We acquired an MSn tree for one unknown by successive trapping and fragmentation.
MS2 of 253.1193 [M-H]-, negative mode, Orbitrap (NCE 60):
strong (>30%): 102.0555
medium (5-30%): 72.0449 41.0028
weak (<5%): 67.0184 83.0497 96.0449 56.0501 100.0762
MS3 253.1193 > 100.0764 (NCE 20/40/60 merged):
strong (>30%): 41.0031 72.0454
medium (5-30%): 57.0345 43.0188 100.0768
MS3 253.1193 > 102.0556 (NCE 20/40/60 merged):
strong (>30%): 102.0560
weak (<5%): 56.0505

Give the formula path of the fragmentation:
C12H17N2O4- -(C7H7NO3)-> C5H10NO-
C12H17N2O4- -(C8H9NO2)-> C4H8NO2-
Question: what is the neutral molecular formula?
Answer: C12H18N2O4
Question: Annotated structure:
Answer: Cc1noc(C)c1CCC(=O)N(C)C(C)C(=O)O
